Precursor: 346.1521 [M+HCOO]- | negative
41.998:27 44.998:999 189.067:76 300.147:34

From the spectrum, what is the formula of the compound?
C15H19N5O2
Peak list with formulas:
300.147 C15H18N5O2-; 189.067 C10H9N2O2-
What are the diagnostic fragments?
41.998 = cyanate
Anyone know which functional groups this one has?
amide; urea; benzene ring; pyrazole
SMILES:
Cc1cn(C)nc1NC(=O)NCCc1cccc(C(N)=O)c1
Which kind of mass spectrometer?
Orbitrap ID-X
Collision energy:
stepped or merged NCE 15/20/60
